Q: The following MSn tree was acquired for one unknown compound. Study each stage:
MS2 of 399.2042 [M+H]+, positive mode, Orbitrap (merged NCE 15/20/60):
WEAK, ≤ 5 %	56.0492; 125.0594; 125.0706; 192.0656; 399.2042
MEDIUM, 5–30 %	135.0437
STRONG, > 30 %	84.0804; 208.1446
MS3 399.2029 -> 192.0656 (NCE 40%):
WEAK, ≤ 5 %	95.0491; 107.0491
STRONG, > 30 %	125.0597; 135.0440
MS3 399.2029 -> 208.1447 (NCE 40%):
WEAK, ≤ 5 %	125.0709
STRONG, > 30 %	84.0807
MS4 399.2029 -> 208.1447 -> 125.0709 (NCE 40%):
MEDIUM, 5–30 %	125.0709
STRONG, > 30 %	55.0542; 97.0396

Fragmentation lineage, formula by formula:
C21H27N4O4+ -(C11H17N3O)-> C10H10NO3+
C21H27N4O4+ -(C10H9NO3)-> C11H18N3O+ -(C5H9N)-> C6H9N2O+
Which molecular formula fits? C21H26N4O4
Top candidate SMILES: COc1cccc(C(=O)NCC(=O)N2CCCCC2c2nnc(C3CCC3)o2)c1
Which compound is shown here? N-{2-[2-(5-cyclobutyl-1,3,4-oxadiazol-2-yl)piperidin-1-yl]-2-oxoethyl}-3-methoxybenzamide
